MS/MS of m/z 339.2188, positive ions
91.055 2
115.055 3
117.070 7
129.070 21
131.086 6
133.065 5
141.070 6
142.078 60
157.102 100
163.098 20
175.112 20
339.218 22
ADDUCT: [M+H]+
CANDIDATE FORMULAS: C20H26N4O (+2.5 ppm), C20H34S2 (+3.9 ppm), C14H28F2N4O3 (-4.2 ppm), C19H30O5 (+6.5 ppm); 24 CHNOPSFCl formulas within 10 ppm
FORMULA: C20H26N4O
PRECURSOR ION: C20H27N4O+
FRAGMENTS: 157.102 C12H13+, 142.078 C11H10+, 129.070 C10H9+
RDBE: 10
SMILES: CCC(C)(C)c1ccccc1C(=O)N1CCn2c(nnc2C2CC2)C1
INSTRUMENT: Bruker timsTOF Pro 2
COLLISION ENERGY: 40 eV
CCS: 186.2
